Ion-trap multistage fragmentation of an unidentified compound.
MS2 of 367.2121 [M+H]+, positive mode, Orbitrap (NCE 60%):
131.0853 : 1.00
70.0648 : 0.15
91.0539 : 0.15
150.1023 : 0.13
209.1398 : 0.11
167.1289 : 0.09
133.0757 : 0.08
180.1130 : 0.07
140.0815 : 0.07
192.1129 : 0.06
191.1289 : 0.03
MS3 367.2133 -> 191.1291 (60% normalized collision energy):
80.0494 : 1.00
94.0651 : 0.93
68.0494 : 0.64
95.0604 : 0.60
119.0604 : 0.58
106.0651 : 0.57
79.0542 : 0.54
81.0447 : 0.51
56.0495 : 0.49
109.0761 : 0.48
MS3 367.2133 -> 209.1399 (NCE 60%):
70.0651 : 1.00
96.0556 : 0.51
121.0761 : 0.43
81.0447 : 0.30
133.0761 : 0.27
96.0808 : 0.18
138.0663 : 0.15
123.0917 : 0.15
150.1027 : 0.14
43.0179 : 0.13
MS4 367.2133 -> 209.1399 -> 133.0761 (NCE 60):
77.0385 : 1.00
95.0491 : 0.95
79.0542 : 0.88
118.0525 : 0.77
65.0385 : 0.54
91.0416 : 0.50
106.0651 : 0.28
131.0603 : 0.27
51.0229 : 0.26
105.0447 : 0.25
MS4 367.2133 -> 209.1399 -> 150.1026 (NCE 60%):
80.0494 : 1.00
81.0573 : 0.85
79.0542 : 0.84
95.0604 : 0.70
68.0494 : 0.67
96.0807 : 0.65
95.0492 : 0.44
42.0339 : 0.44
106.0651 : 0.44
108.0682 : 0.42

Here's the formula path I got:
C21H27N4O2+ -(C11H12O2)-> C10H15N4+
C21H27N4O2+ -(C11H10O)-> C10H17N4O+ -(C2H8N2O)-> C8H9N2+
C21H27N4O2+ -(C11H10O)-> C10H17N4O+ -(C2H5NO)-> C8H12N3+
Composition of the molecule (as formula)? C21H26N4O2. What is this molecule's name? N-{3-[1-(1,2,3,4-tetrahydronaphthalene-1-carbonyl)piperidin-3-yl]-1H-pyrazol-4-yl}acetamide. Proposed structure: CC(=O)Nc1cn[nH]c1C1CCCN(C(=O)C2CCCc3ccccc32)C1.
